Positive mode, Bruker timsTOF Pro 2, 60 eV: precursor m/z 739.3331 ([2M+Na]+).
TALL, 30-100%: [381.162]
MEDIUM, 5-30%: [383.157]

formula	C20H26N2O2S
